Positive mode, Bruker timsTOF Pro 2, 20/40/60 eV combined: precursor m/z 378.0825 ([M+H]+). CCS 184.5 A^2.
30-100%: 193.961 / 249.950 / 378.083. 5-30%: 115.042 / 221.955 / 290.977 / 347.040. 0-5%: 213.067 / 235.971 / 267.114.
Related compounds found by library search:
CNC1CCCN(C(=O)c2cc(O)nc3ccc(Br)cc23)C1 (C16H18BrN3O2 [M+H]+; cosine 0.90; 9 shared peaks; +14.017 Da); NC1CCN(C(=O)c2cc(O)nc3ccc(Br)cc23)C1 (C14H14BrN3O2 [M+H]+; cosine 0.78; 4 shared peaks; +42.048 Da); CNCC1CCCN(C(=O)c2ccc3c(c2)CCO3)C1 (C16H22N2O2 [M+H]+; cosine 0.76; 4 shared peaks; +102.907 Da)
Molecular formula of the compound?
C17H20BrN3O2
Write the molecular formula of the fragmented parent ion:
C17H21BrN3O2+
What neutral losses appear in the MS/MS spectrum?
CH5N (methylamine) to 347.040
Enter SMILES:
CNCC1CCCN(C(=O)c2cc(O)nc3ccc(Br)cc23)C1
Any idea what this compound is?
6-bromo-4-{3-[(methylamino)methyl]piperidine-1-carbonyl}quinolin-2-ol
